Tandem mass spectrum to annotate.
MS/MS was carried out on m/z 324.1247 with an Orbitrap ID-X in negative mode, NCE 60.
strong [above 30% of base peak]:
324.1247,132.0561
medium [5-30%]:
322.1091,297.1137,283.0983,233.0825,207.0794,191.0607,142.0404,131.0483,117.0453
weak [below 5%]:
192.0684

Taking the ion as [M-H]-, the neutral mass is 324.1247 + 1.0073 = 325.1320 Da.
Candidates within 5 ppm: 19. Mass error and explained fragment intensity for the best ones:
C12H19N7O2S -0.4 ppm, 92%
C12H16F5N5 -1.9 ppm, 91%
C20H15N5 -2.4 ppm, 100%
C13H20N5O3P +4.9 ppm, 74%
Fragment-based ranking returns C20H15N5; error = -2.4 ppm, RDBE = 16.
MS2 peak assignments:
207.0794 C13H9N3-, loss of C7H5N2
191.0607 C13H7N2-, loss of C7H7N3
132.0561 C7H6N3-, loss of C13H8N2
131.0483 C7H5N3-, loss of C13H9N2
117.0453 C7H5N2-, loss of C13H9N3
Substructures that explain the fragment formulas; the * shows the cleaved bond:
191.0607 *c1cccc(-c2nc3ccccc3[nH]2)c1
132.0561 *Nc1nc2ccccc2[nH]1
131.0483 *Nc1nc2ccccc2[nH]1
Confirmed: N(c1cccc(-c2nc3ccccc3[nH]2)c1)c1nc2ccccc2[nH]1 (C20H15N5).
